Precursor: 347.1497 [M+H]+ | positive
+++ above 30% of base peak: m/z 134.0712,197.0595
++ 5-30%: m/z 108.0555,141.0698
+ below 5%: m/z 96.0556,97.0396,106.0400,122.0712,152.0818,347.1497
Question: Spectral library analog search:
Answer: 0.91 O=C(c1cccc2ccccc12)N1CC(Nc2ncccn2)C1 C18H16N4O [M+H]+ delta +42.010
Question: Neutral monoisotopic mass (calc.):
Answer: 346.1430
Question: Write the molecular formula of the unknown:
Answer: C20H18N4O2
Question: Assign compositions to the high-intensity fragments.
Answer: 197.0595 C13H9O2+, 134.0712 C7H8N3+, 108.0555 C5H6N3+
Question: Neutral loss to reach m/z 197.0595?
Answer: C7H10N4
Question: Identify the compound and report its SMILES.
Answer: O=C(c1ccc(Oc2ccccc2)cc1)N1CC(Nc2ncccn2)C1
Question: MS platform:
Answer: Orbitrap ID-X
Question: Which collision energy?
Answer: NCE 45
